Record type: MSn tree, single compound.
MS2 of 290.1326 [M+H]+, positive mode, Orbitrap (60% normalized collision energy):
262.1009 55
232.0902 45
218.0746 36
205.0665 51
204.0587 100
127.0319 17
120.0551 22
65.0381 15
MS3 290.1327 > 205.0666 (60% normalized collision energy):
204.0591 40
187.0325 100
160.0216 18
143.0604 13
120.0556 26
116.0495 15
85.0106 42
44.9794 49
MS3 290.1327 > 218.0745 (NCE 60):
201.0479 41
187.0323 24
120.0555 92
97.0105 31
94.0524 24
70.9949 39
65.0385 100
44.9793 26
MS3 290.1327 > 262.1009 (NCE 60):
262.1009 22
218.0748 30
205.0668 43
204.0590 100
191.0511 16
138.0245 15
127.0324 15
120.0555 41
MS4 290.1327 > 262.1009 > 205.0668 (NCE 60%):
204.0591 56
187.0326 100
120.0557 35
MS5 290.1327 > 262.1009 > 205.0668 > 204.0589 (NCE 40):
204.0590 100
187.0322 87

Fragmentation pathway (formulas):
C15H20N3OS+ -(C5H9O)-> C10H11N3S+
C15H20N3OS+ -(C4H8O)-> C11H12N3S+
C15H20N3OS+ -(C2H4)-> C13H16N3OS+ -(C3H5O)-> C10H11N3S+ -(H)-> C10H10N3S+
1. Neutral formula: C15H19N3OS
2. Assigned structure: CCNc1cc(-c2nc(C3CCOCC3)cs2)ccn1
